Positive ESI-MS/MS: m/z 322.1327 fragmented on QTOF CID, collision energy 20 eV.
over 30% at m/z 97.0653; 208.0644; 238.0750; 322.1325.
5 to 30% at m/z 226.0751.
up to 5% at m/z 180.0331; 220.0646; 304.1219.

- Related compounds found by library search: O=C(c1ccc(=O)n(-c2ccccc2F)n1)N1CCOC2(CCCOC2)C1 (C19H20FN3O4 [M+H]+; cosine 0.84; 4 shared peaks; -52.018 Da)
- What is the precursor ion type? [M+H]+
- Formula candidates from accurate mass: C16H20ClN3O2 (+3.2 ppm), C22H15N3 (-3.7 ppm), C10H22ClF2N3O4 (-3.9 ppm), C9H17ClFN9O (+8.0 ppm), C13H21ClF5N (-8.9 ppm); 44 CHNOPSFCl formulas within 10 ppm
- Identify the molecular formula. C16H20ClN3O2
- Top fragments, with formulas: 238.0750 C11H13ClN3O+, 208.0644 C10H11ClN3+, 97.0653 C6H9O+
- Give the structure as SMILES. O1C(C)CN(c2ncc(Cl)c(C)c2C#N)CC12CCCOC2
